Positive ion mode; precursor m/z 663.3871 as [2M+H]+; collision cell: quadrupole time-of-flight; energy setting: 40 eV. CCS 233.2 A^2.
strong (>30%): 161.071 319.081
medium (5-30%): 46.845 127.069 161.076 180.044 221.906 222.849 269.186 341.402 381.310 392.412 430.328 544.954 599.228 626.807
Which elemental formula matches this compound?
C18H25N3O3
What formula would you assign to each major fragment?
161.071 C9H9N2O+
What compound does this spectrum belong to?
2-(cyclopentyloxy)-N-[1-(2-oxo-2,3-dihydro-1H-1,3-benzodiazol-5-yl)ethyl]butanamide
Candidate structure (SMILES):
CCC(OC1CCCC1)C(=O)NC(C)c1ccc2[nH]c(=O)[nH]c2c1
